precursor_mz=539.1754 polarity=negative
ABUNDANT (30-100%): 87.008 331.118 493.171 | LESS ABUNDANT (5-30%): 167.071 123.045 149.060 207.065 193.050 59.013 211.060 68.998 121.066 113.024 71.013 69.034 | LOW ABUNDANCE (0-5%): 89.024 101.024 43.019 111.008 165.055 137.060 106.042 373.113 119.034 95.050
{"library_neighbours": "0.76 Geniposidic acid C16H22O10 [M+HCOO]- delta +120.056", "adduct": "[M+HCOO]-", "neutral_mass": "494.1788", "formula": "C24H30O11", "fragments": "493.171 C24H29O11-; 331.118 C18H19O6-; 87.008 C3H3O3-", "class": "Lipids and lipid-like molecules / Prenol lipids", "smiles": "CC1C(=O)CC2C(C(=O)OCCc3ccc(O)cc3)=COC(OC3OC(CO)C(O)C(O)C3O)C12", "name": "Syringopicroside", "reported_from": "Syringa reticulata", "instrument": "Orbitrap ID-X, MSn scans merged into one pseudo-MS2", "collision_energy": "NCE 15/20/40/60 merged"}
